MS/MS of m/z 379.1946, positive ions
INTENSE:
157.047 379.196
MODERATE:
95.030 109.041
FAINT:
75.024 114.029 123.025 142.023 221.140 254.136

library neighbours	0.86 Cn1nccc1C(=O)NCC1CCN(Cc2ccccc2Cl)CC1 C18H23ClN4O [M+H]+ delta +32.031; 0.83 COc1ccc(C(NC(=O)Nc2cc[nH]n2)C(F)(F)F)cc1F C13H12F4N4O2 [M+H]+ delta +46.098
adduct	[M+H]+
neutral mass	378.1867
candidate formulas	C19H24F2N4O2 (+1.6 ppm), C24H27ClN2 (+2.8 ppm), C15H30ClF3N2O3 (-6.3 ppm), C12H29F3N6S2 (+6.9 ppm), C11H26N10O3S (-9.7 ppm); 71 CHNOPSFCl formulas within 10 ppm
formula	C19H24F2N4O2
smiles	c1c(CN2CCC(CNC(=O)c3cnn(C)c3)CC2)cc(F)c(OC)c1F
instrument	Bruker timsTOF Pro 2
collision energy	stepped 20/40/60 eV
ccs	189.3
